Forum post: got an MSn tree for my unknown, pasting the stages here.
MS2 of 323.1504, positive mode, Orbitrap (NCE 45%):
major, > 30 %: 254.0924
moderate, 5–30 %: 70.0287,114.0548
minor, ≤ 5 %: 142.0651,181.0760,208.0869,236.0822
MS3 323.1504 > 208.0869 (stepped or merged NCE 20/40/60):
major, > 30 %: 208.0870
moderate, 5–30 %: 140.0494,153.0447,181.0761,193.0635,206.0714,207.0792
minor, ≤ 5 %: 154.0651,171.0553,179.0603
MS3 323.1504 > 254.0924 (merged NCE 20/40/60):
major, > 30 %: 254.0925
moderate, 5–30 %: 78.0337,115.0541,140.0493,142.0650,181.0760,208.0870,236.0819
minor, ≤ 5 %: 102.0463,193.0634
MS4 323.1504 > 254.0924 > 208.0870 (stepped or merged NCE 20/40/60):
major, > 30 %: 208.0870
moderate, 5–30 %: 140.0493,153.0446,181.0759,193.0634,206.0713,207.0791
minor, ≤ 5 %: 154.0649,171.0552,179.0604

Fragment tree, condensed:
C18H19N4O2+ -(C5H9NO2)-> C13H10N3+
What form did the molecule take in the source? [M+H]+
Assigned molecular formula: C18H18N4O2
Resolved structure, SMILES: Cc1cc(-c2ccccc2)nc2cc(C(=O)N3CCOCC3)nn12
